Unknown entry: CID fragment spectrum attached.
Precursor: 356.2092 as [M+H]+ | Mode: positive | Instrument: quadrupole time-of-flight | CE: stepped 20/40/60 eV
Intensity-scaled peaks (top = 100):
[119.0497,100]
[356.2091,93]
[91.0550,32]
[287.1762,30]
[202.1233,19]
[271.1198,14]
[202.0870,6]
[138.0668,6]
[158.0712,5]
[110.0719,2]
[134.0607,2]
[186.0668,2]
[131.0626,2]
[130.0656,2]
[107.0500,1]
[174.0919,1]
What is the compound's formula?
C19H25N5O2
Which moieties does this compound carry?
amide; benzene ring; piperidine
Molecular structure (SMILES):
O=C(CCCn1cncn1)NCc1cccc(C(=O)N2CCCCC2)c1
